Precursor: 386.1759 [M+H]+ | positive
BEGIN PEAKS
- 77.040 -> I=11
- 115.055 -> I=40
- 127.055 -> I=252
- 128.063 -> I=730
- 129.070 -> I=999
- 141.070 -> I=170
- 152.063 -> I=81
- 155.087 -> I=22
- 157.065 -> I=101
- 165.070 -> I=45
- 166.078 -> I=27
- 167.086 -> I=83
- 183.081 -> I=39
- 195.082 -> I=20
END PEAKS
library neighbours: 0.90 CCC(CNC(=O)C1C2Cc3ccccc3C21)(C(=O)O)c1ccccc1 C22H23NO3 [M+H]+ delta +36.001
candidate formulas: C25H23NO3 (+2.2 ppm), C19H25F2NO5 (-3.8 ppm), C11H25F5N5O2P (+5.2 ppm), C15H29FNO7P (+5.3 ppm), C11H24FN7O7 (-9.1 ppm); 80 CHNOPSFCl formulas within 10 ppm
formula: C25H23NO3
fragments: 167.086 C13H11+; 165.070 C13H9+; 157.065 C11H9O+; 152.063 C12H8+; 141.070 C11H9+; 129.070 C10H9+; 128.063 C10H8+; 127.055 C10H7+
rdbe: 15
smiles: O=C(O)C(CNC(=O)C1C2Cc3ccccc3C21)Cc1ccc2ccccc2c1
instrument: Bruker timsTOF Pro 2
collision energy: 60 eV
ccs: 188.4
